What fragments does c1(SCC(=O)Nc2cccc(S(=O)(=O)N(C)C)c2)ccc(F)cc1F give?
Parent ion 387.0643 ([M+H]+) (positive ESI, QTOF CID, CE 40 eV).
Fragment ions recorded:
peaks <- data.frame(mz = c(92.050, 159.008, 201.070, 203.054, 205.070, 206.077, 216.062, 217.035, 217.070, 219.009, 233.024, 235.026, 236.035, 238.031),
  intensity = c(23, 100, 18, 17, 25, 16, 9, 8, 29, 7, 7, 12, 93, 7),
  annotation = c("C6H6N+", NA, NA, NA, NA, NA, NA, NA, NA, NA, NA, NA, NA, NA))
